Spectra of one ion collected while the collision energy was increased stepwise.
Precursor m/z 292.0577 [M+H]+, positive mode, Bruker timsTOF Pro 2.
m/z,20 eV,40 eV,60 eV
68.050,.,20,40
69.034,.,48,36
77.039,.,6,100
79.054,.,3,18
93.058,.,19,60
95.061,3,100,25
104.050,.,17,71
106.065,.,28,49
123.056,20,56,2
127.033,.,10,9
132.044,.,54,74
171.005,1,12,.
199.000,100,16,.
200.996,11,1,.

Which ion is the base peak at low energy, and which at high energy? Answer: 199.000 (C7H7N2OS2+) and 77.039 (C6H5+), respectively.
Fragments: 199.000 C7H7N2OS2+, 171.005 C6H7N2S2+, 132.044 C8H6NO+, 106.065 C7H8N+, 104.050 C7H6N+, 93.058 C6H7N+, 79.054 C6H7+, 77.039 C6H5+
Formula: C13H13N3OS2
Smiles: O=C(CSc1nnc(C2CC2)s1)Nc1ccccc1
